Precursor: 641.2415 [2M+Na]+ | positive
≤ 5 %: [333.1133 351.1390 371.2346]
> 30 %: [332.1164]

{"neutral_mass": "309.1277", "formula": "C18H16FN3O", "instrument": "Bruker timsTOF Pro 2", "collision_energy": "stepped 20/40 eV", "ccs": "250.0"}
